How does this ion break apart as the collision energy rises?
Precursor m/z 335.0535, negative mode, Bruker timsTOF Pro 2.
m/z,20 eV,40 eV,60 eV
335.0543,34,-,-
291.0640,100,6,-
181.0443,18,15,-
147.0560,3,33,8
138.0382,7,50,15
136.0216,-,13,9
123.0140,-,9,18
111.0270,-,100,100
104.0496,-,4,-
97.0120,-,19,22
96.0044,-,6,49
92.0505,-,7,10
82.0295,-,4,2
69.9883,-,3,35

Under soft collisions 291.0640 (C14H15N2OS2-) leads; under hard collisions 111.0270 (C6H7S-) leads.
What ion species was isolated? [M-H]-. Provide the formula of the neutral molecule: C15H16N2O3S2. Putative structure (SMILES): O=C(O)C1CCC(=O)N(CCc2cccs2)C1c1cscn1. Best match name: 6-oxo-2-(1,3-thiazol-4-yl)-1-[2-(thiophen-2-yl)ethyl]piperidine-3-carboxylic acid.
